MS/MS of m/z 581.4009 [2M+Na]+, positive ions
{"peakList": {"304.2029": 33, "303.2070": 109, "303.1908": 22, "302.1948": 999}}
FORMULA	C14H25N5O
INSTRUMENT	Bruker timsTOF Pro 2
COLLISION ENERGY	20 eV
CCS	240.2
